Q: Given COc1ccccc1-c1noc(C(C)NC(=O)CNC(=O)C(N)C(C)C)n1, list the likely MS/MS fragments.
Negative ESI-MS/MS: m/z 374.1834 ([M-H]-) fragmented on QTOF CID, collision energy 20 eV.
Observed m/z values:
- Dominant [above 30% of base peak]: 155.083 [C7H11N2O2-] 172.110 [C7H14N3O2-] 223.120 [C10H15N4O2-] 241.131 374.184 [C18H24N5O4-]
- Intermediate [5-30%]: 85.041 [C3H5N2O-] 125.035 [C5H5N2O2-] 198.124 [C9H16N3O2-]
- Minor [below 5%]: 112.028 113.033 124.054
Collision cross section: 200.3
